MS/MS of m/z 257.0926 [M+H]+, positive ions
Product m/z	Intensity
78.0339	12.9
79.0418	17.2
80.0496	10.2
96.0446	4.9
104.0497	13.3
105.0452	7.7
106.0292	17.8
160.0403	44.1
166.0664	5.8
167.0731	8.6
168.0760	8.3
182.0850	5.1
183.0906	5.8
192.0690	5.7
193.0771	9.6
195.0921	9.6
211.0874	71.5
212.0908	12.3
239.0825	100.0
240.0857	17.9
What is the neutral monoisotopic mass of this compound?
256.0848
So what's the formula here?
C14H12N2O3
Peak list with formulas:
239.0825 C14H11N2O2+; 211.0874 C13H11N2O+; 160.0403 C9H6NO2+; 106.0292 C6H4NO+; 79.0418 C5H5N+
Predicted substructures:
carboxylic acid, amide, benzene ring, pyridine
Proposed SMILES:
Cc1cccc(C(=O)O)c1NC(=O)c1ccncc1
Instrument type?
Bruker timsTOF Pro 2
Energy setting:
40 eV
CCS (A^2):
161.3
